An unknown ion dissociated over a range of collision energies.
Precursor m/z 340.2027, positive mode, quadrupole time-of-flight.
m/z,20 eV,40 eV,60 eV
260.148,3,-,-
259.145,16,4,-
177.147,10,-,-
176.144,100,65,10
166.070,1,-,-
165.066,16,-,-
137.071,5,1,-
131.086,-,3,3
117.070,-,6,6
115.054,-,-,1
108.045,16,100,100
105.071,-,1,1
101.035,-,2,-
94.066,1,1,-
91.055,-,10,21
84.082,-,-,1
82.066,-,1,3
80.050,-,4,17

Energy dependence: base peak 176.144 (C12H18N+) at low CE -> 108.045 (C6H6NO+) at high CE.
What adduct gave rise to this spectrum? [M+H]+
Major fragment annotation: 259.145 C15H19N2O2+, 176.144 C12H18N+, 165.066 C8H9N2O2+, 108.045 C6H6NO+, 91.055 C7H7+, 80.050 C5H6N+
Formula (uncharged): C20H25N3O2
SMILES: Cn1cccc1C(=O)NCC(=O)N1CCC(Cc2ccccc2)CC1
What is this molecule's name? N-[2-(4-benzylpiperidin-1-yl)-2-oxoethyl]-1-methyl-1H-pyrrole-2-carboxamide
